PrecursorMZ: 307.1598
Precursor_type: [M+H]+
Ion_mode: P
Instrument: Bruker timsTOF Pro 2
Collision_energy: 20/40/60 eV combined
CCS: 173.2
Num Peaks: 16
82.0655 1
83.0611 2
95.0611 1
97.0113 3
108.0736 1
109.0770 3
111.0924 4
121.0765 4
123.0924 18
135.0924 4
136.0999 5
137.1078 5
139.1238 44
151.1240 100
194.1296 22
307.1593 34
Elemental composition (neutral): C15H22N4OS. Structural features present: urea; thiophene; pyrazole. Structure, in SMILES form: CCc1nn(C)c(CC)c1CNC(=O)NCc1cccs1.
